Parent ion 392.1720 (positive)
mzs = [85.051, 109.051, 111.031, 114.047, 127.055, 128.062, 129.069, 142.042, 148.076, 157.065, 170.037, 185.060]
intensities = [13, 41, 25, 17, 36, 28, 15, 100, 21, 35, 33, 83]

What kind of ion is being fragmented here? [M+H]+
Computed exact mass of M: 391.1644
Possible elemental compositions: C10H26FN7O6S (-0.5 ppm), C21H21N5O3 (+0.7 ppm), C18H31ClNO4P (-8.2 ppm); 99 CHNOPSFCl formulas within 10 ppm
What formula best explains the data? C21H21N5O3
Fragment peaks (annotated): 185.060 C12H9O2+; 157.065 C11H9O+; 128.062 C10H8+
To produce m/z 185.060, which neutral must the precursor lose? C9H13N5O
Elucidated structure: COc1cccc(C2C(C(=O)Nc3ccccc3OC)=C(C)Nc3ncnn32)c1
Instrument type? Bruker timsTOF Pro 2
Which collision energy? 60 eV
CCS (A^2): 196.8
